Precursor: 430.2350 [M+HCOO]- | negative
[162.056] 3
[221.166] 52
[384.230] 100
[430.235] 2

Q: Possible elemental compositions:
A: C22H31N3O3 (+0.7 ppm), C20H33F2N3S (+1.2 ppm), C15H36N3O6P (+6.8 ppm), C12H35N9OS2 (-9.9 ppm); 45 CHNOPSFCl formulas within 10 ppm
Q: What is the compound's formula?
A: C22H31N3O3
Q: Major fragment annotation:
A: 384.230 C22H30N3O3-; 221.166 C13H21N2O-; 162.056 C9H8NO2-
Q: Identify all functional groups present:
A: amide, phenol, urea, benzene ring
Q: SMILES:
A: CC(=O)NC1(CNC(=O)NCCc2ccc(O)cc2)C2CC3CC(C2)CC1C3
Q: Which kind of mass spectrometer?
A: Bruker timsTOF Pro 2
Q: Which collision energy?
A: stepped 20/40/60 eV
Q: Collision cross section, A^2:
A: 196.1
